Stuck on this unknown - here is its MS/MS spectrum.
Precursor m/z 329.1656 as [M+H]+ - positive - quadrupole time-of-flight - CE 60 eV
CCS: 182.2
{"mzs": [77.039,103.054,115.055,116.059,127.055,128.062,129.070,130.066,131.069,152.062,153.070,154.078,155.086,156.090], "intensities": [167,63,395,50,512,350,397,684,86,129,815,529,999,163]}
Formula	C22H20N2O
Rdbe	14
Smiles	c1cc2ccccc2cc1C(C)NC(=O)Cc1c[nH]c2ccccc12
